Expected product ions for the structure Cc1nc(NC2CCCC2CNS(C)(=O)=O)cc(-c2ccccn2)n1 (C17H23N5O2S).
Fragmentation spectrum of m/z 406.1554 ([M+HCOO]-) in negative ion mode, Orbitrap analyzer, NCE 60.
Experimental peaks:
44.9977;92, 61.9878;85, 63.9619;71 (O2S-), 78.9728;58 (HNO2S-), 78.9854;117 (CH3O2S-), 93.9963;584 (CH4NO2S-),
185.0826;999 (C10H9N4-), 282.1718;584 (C16H20N5-)
